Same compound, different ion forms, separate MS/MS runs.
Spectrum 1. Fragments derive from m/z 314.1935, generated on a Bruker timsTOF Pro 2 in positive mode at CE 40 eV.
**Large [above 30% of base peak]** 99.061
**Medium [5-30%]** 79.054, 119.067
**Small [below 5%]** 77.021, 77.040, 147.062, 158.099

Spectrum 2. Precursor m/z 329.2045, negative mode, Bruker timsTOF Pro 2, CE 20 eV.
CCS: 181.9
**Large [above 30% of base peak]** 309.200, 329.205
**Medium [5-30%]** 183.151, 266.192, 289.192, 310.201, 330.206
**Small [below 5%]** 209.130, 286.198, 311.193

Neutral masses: 330.2128 from 314.1935 as [M+H-NH3]+; 330.2118 from 329.2045 as [M-H]-.
formula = C17H28F2N2O2
fragments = from the [M-H]- precursor, 309.200 C17H26FN2O2-; 289.192 C17H25N2O2-; 266.192 C16H25FNO-; 209.130 C11H17N2O2-; 183.151 C10H19N2O-
smiles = C1CCCCC1CCN(CC(N)=O)C(=O)C1CCCC(F)(F)C1
